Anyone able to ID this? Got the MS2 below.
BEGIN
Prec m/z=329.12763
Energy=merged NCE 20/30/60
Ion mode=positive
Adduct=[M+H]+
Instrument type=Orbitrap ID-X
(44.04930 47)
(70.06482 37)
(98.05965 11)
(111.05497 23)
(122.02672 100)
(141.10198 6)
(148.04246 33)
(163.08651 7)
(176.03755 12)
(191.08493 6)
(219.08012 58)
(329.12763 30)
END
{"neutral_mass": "328.1205", "precursor_ion": "C13H21N4O4S+", "fragments": "219.08012 C8H15N2O3S+, 122.02672 C3H8NO2S+, 111.05497 C5H7N2O+, 70.06482 C4H8N+, 44.04930 C2H6N+", "diagnostic_ions": "70.06482 = pyrrolinium (proline/pyrrolidine immonium)", "formula": "C13H20N4O4S", "rdbe": "6", "groups": "amide, sulfonamide, pyrrolidine", "smiles": "Cc1ccc(OC2CCN(C(=O)CN(C)S(C)(=O)=O)C2)nn1"}
